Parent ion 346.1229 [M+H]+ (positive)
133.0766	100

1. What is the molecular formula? C17H19N3O3S
2. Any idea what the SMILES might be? Cc1ccc(C)c(S(=O)(=O)Nc2ccc3c(c2)CCN3C(N)=O)c1
3. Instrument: Bruker timsTOF Pro 2
4. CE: 40 eV
5. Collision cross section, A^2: 189.9
